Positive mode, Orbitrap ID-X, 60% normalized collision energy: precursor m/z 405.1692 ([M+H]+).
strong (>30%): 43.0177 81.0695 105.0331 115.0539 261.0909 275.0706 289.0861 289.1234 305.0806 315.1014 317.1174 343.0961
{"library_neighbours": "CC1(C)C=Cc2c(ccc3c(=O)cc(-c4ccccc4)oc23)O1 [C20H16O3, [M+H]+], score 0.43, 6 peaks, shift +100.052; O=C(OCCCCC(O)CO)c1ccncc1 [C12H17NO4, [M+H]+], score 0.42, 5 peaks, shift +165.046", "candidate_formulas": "C11H18F6N10 (-0.2 ppm), C25H24O5 (-1.1 ppm), C21H20F4N4 (-1.2 ppm), C18H27ClF2N4S (+1.5 ppm), C26H25FOS (+2.2 ppm); 72 CHNOPSFCl formulas within 5 ppm", "formula": "C25H24O5", "fragments": "343.0961 C22H15O4+; 317.1174 C21H17O3+; 315.1014 C21H15O3+; 289.1234 C20H17O2+; 289.0861 C19H13O3+; 275.0706 C18H11O3+; 261.0909 C18H13O2+; 105.0331 C7H5O+", "class": "Phenylpropanoids and polyketides > Neoflavonoids > Prenylated neoflavonoids", "smiles": "CCC(C)C(=O)c1c2c(c3oc(=O)cc(-c4ccccc4)c3c1O)C=CC(C)(C)O2", "name": "MAB5", "main_family": "Calophyllaceae"}
